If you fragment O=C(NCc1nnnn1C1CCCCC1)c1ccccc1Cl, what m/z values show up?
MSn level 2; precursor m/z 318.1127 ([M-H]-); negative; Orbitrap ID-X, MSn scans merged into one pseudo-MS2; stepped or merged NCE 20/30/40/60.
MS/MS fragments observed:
No.                    m/z                    RelativeIntensity %
====================================================================
1                      40.007                 10
2                      41.014                 21
3                      41.998                 8
4                      42.009                 18
5                      123.093                100
6                      178.098                7
7                      236.034                13
8                      318.112                65
